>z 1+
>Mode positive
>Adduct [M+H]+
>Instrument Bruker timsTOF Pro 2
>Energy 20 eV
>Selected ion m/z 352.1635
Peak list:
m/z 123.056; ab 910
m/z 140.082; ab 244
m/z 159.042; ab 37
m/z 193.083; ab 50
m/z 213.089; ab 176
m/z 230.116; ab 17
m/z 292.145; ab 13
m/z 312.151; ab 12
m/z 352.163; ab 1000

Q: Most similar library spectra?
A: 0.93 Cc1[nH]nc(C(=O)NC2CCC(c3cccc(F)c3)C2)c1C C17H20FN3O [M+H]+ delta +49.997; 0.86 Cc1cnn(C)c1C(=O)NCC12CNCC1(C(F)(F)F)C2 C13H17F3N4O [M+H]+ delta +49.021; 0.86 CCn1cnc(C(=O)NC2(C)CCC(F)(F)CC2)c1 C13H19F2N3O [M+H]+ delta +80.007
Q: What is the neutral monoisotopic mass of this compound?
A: 351.1558
Q: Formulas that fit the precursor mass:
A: C20H24ClF2N (-0.9 ppm), C18H20F3N3O (+1.1 ppm), C16H25N5S2 (+3.1 ppm), C10H22ClN9O3 (+8.0 ppm), C17H22FN3O4 (-9.1 ppm); 53 CHNOPSFCl formulas within 10 ppm
Q: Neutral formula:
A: C18H20F3N3O
Q: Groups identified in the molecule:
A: amide, benzene ring, pyrazole, trifluoromethyl
Q: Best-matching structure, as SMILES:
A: Cc1[nH]nc(C(=O)NC2CCCC2c2ccc(C(F)(F)F)cc2)c1C
